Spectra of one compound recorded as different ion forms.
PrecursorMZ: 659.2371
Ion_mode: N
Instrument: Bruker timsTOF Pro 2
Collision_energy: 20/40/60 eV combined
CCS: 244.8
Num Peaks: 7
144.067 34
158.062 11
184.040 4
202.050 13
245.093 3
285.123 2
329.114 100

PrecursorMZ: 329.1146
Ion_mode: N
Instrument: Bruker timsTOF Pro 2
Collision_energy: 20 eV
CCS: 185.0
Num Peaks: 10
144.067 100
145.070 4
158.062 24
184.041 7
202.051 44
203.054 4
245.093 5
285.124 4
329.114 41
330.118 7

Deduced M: 330.1222 from 659.2371 as [2M-H]-; 330.1219 from 329.1146 as [M-H]-.
1. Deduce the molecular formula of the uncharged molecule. C17H18N2O5
2. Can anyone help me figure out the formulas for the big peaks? from the [M-H]- precursor, 285.124 C16H17N2O3-; 245.093 C13H13N2O3-; 184.041 C11H6NO2-; 158.062 C10H8NO-; 144.067 C6H10NO3-
3. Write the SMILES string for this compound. c1ccccc1-c1nc(CC(=O)N2CCOC(CC(=O)O)C2)co1
4. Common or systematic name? 2-{4-[2-(2-phenyl-1,3-oxazol-4-yl)acetyl]morpholin-2-yl}acetic acid
